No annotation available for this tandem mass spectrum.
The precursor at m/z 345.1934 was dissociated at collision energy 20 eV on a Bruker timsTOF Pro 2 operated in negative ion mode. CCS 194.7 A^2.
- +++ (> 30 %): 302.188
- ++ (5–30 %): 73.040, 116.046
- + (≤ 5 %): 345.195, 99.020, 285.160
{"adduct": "[M-H]-", "neutral_mass": "346.2005", "neutral_losses": "CHNO (isocyanic acid) to 302.188", "formula": "C18H26N4O3", "smiles": "N(C(=O)NCC1(c2ccccc2C)CCCCC1)C(C(N)=O)C(N)=O"}
